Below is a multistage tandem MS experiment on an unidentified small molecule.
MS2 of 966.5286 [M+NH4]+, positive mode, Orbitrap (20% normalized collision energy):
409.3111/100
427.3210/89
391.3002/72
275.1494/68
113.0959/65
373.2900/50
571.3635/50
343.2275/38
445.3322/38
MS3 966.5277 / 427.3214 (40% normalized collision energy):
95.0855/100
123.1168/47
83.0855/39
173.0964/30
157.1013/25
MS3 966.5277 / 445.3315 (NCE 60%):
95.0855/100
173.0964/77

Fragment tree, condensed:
C46H80NO20+, minus C18H37NO17 gives C28H43O3+
C46H80NO20+, minus C18H35NO16 gives C28H45O4+
formula: C46H76O20
class: Steroidal glycosides
smiles: CC(C)=C(C)CC(O)C(C)C1CCC2C3C4OC4C4(O)CC(OC5OC(CO)C(OC6OC(CO)C(OC7OC(CO)C(O)C(O)C7O)C(O)C6O)C(O)C5O)CC(O)C4(C)C3CCC12C
